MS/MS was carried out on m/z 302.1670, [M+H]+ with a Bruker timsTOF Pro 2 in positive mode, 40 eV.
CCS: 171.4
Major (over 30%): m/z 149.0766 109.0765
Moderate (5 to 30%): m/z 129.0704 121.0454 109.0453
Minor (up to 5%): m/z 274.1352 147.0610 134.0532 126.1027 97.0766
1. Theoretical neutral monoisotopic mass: 301.1590
2. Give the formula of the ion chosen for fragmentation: C17H21FN3O+
3. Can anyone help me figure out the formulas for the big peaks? 149.0766 C10H10F+; 109.0765 C6H9N2+; 109.0453 C7H6F+
4. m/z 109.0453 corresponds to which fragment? C7H6F+
5. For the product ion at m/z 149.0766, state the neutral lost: C7H11N3O
6. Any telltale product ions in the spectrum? 109.0453 = fluorobenzyl
7. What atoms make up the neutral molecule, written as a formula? C17H20FN3O
8. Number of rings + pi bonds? 9
9. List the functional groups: amide, benzene ring, imidazole, aryl fluoride
10. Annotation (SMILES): Cn1ccnc1CCNC(=O)C1(c2cccc(F)c2)CCC1
11. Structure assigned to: 1-(3-fluorophenyl)-N-[2-(1-methyl-1H-imidazol-2-yl)ethyl]cyclobutane-1-carboxamide
